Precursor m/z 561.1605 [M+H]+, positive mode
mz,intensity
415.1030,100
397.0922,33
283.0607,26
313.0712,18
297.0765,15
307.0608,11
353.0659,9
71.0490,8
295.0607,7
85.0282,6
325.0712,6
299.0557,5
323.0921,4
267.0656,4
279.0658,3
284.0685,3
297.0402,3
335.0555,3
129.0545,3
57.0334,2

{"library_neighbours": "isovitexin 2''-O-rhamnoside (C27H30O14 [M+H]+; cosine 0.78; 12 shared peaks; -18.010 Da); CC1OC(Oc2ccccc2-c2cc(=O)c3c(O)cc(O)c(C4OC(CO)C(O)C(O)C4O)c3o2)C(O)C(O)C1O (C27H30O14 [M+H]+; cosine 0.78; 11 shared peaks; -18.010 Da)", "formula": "C27H28O13", "np_class": "Shikimates and Phenylpropanoids > Flavonoids", "smiles": "CC1OC(c2c(O)cc3oc(-c4ccc(O)cc4)cc(=O)c3c2O)C(OC2OC(C)C(O)C(O)C2O)C(O)C1=O", "name": "Apimaysin", "instrument": "Orbitrap ID-X", "collision_energy": "NCE 15/20/60 merged"}
